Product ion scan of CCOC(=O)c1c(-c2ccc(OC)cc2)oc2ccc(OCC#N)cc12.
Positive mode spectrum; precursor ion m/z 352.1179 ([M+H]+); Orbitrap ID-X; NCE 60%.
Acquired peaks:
m/z | Intensity
210.0667 | 35
238.0623 | 100
251.0700 | 19
266.0577 | 21
